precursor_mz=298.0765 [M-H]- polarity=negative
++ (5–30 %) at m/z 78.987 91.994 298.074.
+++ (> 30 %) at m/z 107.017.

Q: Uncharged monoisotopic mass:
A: 299.0827
Q: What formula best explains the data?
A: C13H17NO5S
Q: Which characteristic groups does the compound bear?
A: amide, sulfone, benzene ring
Q: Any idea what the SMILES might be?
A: CC(C(=O)NCc1ccc2c(c1)OCCO2)S(C)(=O)=O
Q: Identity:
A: N-[(2,3-dihydro-1,4-benzodioxin-6-yl)methyl]-2-methanesulfonylpropanamide
Q: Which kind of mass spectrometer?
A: Bruker timsTOF Pro 2
Q: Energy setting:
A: 20 eV
Q: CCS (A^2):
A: 172.9
